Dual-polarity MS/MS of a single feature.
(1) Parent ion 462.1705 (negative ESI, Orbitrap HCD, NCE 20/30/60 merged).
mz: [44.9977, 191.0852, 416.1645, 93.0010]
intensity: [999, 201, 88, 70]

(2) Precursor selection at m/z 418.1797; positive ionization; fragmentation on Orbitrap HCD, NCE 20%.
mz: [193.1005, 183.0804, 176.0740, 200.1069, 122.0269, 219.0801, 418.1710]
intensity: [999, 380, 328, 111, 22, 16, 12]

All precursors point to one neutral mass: 417.1723 from 462.1705 as [M+HCOO]-; 417.1724 from 418.1797 as [M+H]+.
Formula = C21H27N3O4S
Fragments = from the [M+H]+ precursor, 200.1069 C13H14NO+, 193.1005 C7H17N2O2S+, 183.0804 C13H11O+, 176.0740 C7H14NO2S+
Smiles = CCS(=O)(=O)N1CCC(NC(=O)NCc2cccc(Oc3ccccc3)c2)CC1
